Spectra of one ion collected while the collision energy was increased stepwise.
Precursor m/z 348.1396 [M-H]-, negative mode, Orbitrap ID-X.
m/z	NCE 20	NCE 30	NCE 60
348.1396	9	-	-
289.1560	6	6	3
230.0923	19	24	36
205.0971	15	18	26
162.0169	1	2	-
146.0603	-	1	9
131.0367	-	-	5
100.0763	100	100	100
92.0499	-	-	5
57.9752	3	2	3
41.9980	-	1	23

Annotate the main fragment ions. 205.0971 C11H13N2O2-, 100.0763 C5H10NO-, 41.9980 CNO-
Formula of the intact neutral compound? C17H23N3O3S
Putative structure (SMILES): CC(C)(C)C(=O)NC(=S)Nc1ccc(C(=O)N2CCOCC2)cc1
